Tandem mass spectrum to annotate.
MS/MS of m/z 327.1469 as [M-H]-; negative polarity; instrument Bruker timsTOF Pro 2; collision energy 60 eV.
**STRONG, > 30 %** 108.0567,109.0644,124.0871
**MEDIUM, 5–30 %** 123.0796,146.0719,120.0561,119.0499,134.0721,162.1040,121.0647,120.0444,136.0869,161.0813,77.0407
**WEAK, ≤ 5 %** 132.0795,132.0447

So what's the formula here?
C17H20N4O3
Structure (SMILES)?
CC(C)c1nc2n(n1)CC(NC(=O)c1cccc(C(=O)O)c1)CC2
